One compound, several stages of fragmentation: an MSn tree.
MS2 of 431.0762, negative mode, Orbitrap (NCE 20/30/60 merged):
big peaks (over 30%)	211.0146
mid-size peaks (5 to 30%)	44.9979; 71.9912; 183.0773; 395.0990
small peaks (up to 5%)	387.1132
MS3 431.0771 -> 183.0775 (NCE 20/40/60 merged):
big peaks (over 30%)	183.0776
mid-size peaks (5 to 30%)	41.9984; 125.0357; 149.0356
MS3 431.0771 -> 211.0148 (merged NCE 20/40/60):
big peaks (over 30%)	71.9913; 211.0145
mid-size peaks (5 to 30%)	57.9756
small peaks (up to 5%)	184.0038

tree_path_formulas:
C17H18ClF2N4O3S- -(C9H7ClF2N2S)-> C8H11N2O3-
Precursor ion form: [M+Cl]-. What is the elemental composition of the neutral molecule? C17H18F2N4O3S. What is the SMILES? COC1CC(C(N)=O)N(CC(=O)Nc2nc(-c3ccc(F)c(F)c3)cs2)C1.
